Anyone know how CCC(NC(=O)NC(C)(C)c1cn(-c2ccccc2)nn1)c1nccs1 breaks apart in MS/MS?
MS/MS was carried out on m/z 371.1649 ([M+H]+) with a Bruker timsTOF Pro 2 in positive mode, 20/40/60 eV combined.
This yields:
77.039 27 C6H5+
86.006 5 C3H4NS+
91.054 2
98.006 7 C4H4NS+
104.050 56
115.054 4
117.060 4
125.071 3
126.038 70 C6H8NS+
130.066 3
142.066 2
143.069 74
156.081 2
157.089 6
158.097 100
169.044 3 C7H9N2OS+
186.070 9 C7H12N3OS+
186.103 19 C11H12N3+
203.130 3 C11H15N4+
229.109 3 C12H13N4O+
Collision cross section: 190.6
